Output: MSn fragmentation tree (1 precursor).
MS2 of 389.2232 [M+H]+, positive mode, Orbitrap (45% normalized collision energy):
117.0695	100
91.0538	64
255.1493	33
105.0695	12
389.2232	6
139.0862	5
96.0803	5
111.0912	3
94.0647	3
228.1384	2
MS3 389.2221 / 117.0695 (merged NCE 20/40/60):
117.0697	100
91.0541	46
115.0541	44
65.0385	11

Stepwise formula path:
C25H29N2O2+, minus C16H20N2O2 gives C9H9+
formula: C25H28N2O2
smiles: c1ccc(CC2COC(C3(C4=NC(Cc5ccccc5)CO4)CCCC3)=N2)cc1
